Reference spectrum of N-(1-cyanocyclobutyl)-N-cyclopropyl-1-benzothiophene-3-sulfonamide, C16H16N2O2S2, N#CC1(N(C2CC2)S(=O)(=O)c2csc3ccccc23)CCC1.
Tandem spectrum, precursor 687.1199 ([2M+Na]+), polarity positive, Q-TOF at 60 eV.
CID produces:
m (5-30%):
108.0811 [C7H10N+],110.0967 [C7H12N+]
s (>30%):
306.0616 [C15H16NO2S2+]
